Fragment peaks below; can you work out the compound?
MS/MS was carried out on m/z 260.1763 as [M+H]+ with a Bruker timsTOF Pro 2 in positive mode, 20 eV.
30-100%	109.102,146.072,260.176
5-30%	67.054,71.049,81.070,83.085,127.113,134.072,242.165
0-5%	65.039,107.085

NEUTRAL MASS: 259.1685
PRECURSOR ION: C15H22N3O+
FRAGMENTS: 146.072 C8H8N3+; 134.072 C7H8N3+; 109.102 C8H13+; 83.085 C6H11+; 67.054 C5H7+
FORMULA: C15H21N3O
RDBE: 7
GROUPS: nitrile; pyridine
SMILES: Cc1nc(NCC2CCOC(C)(C)C2)ccc1C#N
